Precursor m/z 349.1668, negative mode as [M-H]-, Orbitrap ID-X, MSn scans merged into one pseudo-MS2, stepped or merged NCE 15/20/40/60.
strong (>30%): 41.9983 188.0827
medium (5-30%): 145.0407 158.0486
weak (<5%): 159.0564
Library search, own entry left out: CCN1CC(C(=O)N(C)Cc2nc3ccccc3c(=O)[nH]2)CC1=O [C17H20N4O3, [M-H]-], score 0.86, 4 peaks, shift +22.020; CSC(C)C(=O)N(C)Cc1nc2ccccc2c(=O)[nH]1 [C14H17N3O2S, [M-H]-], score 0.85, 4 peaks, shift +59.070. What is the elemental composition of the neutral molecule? C20H22N4O2. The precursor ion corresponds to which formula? C20H21N4O2-. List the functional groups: urea; benzene ring; pyrimidine. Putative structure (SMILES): Cc1cccc(CCNC(=O)N(C)Cc2nc3ccccc3c(=O)[nH]2)c1.
